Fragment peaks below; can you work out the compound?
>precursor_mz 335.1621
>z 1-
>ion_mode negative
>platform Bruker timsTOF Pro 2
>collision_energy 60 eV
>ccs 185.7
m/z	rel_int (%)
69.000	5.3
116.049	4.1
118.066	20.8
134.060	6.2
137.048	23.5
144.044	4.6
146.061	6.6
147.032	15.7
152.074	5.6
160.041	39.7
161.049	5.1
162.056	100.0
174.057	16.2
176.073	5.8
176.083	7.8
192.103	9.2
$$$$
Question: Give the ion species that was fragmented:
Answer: [M-H]-
Question: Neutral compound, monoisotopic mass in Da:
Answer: 336.1685
Question: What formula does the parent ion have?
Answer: C17H23N2O5-
Question: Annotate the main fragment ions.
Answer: 192.103 C11H14NO2-, 176.083 C11H12O2-, 174.057 C10H8NO2-, 162.056 C9H8NO2-, 160.041 C9H6NO2-, 146.061 C9H8NO-, 137.048 C7H7NO2-, 118.066 C8H8N-
Question: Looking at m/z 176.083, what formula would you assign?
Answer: C11H12O2-
Question: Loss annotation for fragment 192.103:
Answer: C6H9NO3
Question: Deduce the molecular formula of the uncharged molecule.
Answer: C17H24N2O5
Question: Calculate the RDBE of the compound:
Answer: 7
Question: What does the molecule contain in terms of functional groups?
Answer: carboxylic acid, lactam, methoxy, tertiary amine, benzene ring
Question: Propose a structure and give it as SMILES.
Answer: CCCN(CC(=O)O)C1CCN(c2cc(OC)cc(OC)c2)C1=O
Question: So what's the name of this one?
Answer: 2-{[1-(3,5-dimethoxyphenyl)-2-oxopyrrolidin-3-yl](propyl)amino}acetic acid
